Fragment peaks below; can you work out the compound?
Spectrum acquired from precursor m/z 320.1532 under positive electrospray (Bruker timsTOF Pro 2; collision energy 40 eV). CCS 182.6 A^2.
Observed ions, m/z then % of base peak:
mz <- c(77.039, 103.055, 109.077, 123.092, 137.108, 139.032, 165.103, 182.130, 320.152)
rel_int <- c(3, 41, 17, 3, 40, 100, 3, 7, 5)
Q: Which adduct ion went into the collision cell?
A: [M+H]+
Q: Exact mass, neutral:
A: 319.1451
Q: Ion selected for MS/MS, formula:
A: C17H23ClN3O+
Q: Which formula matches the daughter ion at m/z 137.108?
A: C8H13N2+
Q: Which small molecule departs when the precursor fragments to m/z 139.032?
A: C9H15N3O
Q: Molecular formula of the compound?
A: C17H22ClN3O
Q: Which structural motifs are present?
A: amide; benzene ring; pyrazole; aryl chloride
Q: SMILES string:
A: CCn1nc(C)c(CC(=O)NC(C)c2ccc(Cl)cc2)c1C
